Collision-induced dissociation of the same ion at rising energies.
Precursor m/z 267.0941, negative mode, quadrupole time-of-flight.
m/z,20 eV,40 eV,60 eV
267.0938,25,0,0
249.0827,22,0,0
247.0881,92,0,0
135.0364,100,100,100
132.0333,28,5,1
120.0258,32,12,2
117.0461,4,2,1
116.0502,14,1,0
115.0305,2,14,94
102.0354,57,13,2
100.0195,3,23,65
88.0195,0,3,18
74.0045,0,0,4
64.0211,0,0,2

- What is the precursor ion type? [M-H]-
- Composition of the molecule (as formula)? C16H13FN2O
- Propose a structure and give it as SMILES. N#Cc1ccc(NC2c3ccccc3CC2O)c(F)c1
